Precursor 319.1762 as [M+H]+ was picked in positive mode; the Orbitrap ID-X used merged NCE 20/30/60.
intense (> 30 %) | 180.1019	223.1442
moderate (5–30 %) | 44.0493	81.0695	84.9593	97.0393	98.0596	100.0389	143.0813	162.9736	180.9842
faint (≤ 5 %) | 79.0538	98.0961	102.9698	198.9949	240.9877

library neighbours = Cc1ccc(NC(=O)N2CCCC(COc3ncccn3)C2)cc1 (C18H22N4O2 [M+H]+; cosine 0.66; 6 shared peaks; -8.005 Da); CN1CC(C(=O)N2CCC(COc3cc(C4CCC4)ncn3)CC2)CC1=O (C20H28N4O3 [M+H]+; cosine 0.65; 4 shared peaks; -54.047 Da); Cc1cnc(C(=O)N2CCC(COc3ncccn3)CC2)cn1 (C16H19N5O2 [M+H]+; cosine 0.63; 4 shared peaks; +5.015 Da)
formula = C16H22N4O3
fragments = 223.1442 C12H19N2O2+; 180.1019 C10H14NO2+; 143.0813 C6H11N2O2+; 100.0389 C4H6NO2+; 98.0596 C5H8NO+; 97.0393 C4H5N2O+; 81.0695 C6H9+; 44.0493 C2H6N+
smiles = O=C1CC(C(=O)NC2CCC(Oc3ncccn3)CC2)CN1C
